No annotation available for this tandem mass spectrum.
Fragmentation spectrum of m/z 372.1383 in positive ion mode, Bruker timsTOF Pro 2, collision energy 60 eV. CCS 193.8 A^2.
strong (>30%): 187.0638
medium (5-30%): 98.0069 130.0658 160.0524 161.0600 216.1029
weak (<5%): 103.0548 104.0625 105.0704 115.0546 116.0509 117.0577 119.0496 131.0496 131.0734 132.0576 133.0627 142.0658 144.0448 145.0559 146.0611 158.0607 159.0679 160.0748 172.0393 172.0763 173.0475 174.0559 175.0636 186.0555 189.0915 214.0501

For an [M+H]+ ion, the uncharged species has mass 372.1383 - 1.0073 = 371.1310 Da.
Q: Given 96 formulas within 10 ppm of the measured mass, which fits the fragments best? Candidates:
C12H21N9OS2 -0.1 ppm, 100%
C19H21N3O3S +1.8 ppm, 100%
C14H16F3N7O2 -2.0 ppm, 100%
C15H20F2N5O2P -3.4 ppm, 100%
Equal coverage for C19H21N3O3S and C12H21N9OS2 in the MS/MS; the formula we report is C19H21N3O3S (+1.8 ppm, RDBE 11).
Top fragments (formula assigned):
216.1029 C13H14NO2+, loss of C6H8N2OS
214.0501 C12H8NO3+, loss of C7H14N2S
187.0638 C11H9NO2+, loss of C8H13N2OS
186.0555 C11H8NO2+, loss of C8H14N2OS
175.0636 C10H9NO2+, loss of C9H13N2OS
160.0748 C10H10NO+, loss of C9H12N2O2S
159.0679 C10H9NO+, loss of C9H13N2O2S
130.0658 C9H8N+, loss of C10H14N2O3S
98.0069 C4H4NS+, loss of C15H18N2O3
Answer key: 5-ethoxy-N,2-dimethyl-N-[(1,3-thiazol-4-yl)methyl]-2H,3H,8H-furo[3,2-g]indole-7-carboxamide (C19H21N3O3S); SMILES CCOc1cc2c(c3[nH]c(C(=O)N(C)Cc4cscn4)cc13)OC(C)C2
